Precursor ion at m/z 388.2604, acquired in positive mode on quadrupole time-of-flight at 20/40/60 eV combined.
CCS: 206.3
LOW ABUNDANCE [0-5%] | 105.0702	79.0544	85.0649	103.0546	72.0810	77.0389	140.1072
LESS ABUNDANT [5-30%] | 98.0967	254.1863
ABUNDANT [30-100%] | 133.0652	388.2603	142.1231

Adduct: [M+H]+
Neutral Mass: 387.2522
Precursor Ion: C22H34N3O3+
Fragments: 254.1863 C13H24N3O2+; 142.1231 C8H16NO+; 133.0652 C9H9O+; 105.0702 C8H9+; 98.0967 C6H12N+
Formula: C22H33N3O3
Rdbe: 8
Groups: amide, tertiary amine, benzene ring, piperazine
Smiles: CCN(CC(=O)N1CCN(Cc2ccc3c(c2)CCO3)CC1)CC1CCCO1
Name: 1-{4-[(2,3-dihydro-1-benzofuran-5-yl)methyl]piperazin-1-yl}-2-{ethyl[(oxolan-2-yl)methyl]amino}ethan-1-one
